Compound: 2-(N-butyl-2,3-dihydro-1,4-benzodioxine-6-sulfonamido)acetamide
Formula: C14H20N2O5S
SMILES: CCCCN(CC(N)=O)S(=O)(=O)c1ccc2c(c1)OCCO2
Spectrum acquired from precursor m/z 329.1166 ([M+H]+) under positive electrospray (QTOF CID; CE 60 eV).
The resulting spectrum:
77.0399: 6; 79.0191: 7; 107.0136: 100; 135.0451: 32; 151.0400: 3
